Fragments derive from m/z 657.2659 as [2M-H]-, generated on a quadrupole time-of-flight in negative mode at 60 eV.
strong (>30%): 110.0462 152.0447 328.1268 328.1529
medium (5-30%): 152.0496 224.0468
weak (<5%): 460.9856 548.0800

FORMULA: C17H19N3O4
SMILES: CC(NC(=O)c1ccc(=O)n(C)n1)C(Cc1ccccc1)C(=O)O
